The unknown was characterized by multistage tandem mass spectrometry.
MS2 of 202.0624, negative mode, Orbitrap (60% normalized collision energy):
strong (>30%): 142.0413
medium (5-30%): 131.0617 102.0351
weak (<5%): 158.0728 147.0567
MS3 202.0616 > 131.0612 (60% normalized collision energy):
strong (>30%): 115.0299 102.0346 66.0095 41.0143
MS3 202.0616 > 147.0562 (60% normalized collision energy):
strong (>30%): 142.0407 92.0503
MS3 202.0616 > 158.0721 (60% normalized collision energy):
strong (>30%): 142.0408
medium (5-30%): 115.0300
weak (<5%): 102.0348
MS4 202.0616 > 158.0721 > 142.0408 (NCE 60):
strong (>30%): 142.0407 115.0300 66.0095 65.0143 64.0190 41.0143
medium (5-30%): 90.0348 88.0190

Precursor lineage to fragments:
C10H8N3O2- -(C2HNO2)-> C8H7N2-
C10H8N3O2- -(C2HNO)-> C8H7N2O-
C10H8N3O2- -(CO2)-> C9H8N3- -(CH4)-> C8H4N3-
What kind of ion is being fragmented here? [M-H]-. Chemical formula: C10H9N3O2. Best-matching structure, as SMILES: O=C(O)CNc1ncnc2ccccc12.
